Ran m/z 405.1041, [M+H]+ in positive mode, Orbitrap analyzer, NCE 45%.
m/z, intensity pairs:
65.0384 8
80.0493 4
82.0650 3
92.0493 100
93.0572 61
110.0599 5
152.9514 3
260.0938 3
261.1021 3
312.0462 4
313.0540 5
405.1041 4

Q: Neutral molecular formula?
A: C21H14ClFN6
Q: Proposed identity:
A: Tpl2 Kinase Inhibitor
Q: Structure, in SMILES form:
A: c1(C#N)cnc2cnc(NCc3cccnc3)cc2c1Nc1ccc(F)c(Cl)c1
